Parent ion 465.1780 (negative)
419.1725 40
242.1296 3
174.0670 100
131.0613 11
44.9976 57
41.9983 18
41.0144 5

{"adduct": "[M+HCOO]-", "formula": "C23H24N4O4", "neutral_losses": "CH2O2 (formic acid from the adduct) to 419.1725", "groups": "amide, benzene ring, piperidine", "smiles": "Cc1ccccc1-c1noc(N2CCC(C(=O)NCc3ccc4c(c3)OCO4)CC2)n1", "name": "N-[(2H-1,3-BENZODIOXOL-5-YL)METHYL]-1-[3-(2-METHYLPHENYL)-1,2,4-OXADIAZOL-5-YL]PIPERIDINE-4-CARBOXAMIDE", "instrument": "Orbitrap ID-X, MSn scans merged into one pseudo-MS2", "collision_energy": "stepped or merged NCE 15/20/40/60"}
